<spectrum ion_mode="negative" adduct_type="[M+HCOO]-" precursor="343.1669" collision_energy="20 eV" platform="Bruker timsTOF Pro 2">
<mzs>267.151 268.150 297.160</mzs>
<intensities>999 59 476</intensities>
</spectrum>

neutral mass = 298.1681
formula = C18H22N2O2
precursor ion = C19H23N2O4-
groups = amide; alcohol; aniline nitrogen; benzene ring
smiles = CC(C)Nc1cccc(C(=O)NC(CO)c2ccccc2)c1
